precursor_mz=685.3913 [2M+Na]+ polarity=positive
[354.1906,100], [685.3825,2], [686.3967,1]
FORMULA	C17H25N5O2
RDBE	8
INSTRUMENT	Bruker timsTOF Pro 2
COLLISION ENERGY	20 eV
CCS	265.8
